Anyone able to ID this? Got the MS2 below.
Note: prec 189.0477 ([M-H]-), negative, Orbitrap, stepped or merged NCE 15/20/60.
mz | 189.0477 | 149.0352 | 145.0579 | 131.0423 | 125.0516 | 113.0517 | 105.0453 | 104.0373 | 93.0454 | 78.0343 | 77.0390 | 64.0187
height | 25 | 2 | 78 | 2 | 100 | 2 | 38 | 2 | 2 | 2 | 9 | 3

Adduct [M-H]- -> M = 189.0477 + 1.0073 = 190.0550 Da
We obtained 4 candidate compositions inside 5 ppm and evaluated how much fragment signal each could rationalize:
C12H11Cl +0.3 ppm, 4%
C7H8F2N2O2 -2.1 ppm, 99%
C10H7FN2O +3.9 ppm, 66%
C8H12FO2P -4.8 ppm, 36%
The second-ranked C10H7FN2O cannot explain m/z 145.0579, whereas C7H8F2N2O2 assigns it as C6H7F2N2-.
The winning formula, C7H8F2N2O2, shows a -2.1 ppm deviation and RDBE 4.
So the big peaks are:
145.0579 C6H7F2N2-, loss of carbon dioxide (CO2)
125.0516 C6H6FN2-, loss of CHFO2
105.0453 C6H5N2-, loss of CH2F2O2
64.0187 C4H2N-, loss of C3H5F2NO2
Fragments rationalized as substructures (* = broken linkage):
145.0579 *Cn1nc(C)cc1C(F)F
Taken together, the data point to Cc1cc(C(F)F)n(CC(=O)O)n1 (C7H8F2N2O2).
